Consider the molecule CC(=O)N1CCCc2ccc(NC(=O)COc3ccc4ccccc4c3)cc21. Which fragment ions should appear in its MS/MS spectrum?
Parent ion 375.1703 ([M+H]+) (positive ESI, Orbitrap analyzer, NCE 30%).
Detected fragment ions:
- Abundant, above 30% of base peak: 203.1178
- Less abundant, 5-30%: 149.1071 157.0645 161.1070 173.0835 189.1021 190.1099 191.1177 231.1130 333.1598 357.1595 375.1705
